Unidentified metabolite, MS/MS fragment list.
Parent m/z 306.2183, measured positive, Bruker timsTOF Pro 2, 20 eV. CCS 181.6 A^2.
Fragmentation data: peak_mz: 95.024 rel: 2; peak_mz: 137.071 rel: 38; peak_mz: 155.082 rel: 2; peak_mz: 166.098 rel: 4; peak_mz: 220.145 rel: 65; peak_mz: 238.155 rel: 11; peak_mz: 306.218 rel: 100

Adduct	[M+H]+
Formula	C17H27N3O2
Smiles	CC(C)n1cnc(C(=O)N2CCC(OC3CCCC3)CC2)c1
